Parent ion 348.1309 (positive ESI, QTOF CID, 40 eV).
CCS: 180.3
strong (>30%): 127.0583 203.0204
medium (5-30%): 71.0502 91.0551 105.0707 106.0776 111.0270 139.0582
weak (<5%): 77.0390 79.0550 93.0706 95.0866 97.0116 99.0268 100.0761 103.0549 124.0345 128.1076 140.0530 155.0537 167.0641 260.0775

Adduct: [M+H]+
Formula: C15H25NO4S2
Smiles: O(CC(C)NS(=O)(=O)c1ccc(C(C)(C)C)s1)C1CCOC1
